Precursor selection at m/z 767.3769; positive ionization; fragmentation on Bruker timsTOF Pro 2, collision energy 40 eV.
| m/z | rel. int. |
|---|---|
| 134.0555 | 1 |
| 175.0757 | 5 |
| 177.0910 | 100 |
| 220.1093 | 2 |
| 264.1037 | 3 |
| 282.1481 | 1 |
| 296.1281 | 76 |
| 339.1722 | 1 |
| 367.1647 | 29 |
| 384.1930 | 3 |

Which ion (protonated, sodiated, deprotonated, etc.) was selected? [2M+H]+. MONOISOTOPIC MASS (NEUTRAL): 383.1845. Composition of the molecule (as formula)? C21H25N3O4. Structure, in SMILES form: N(C)(CC(N)=O)C(=O)c1cccc(NCc2cc(OC)cc3c2OC(C)C3)c1.
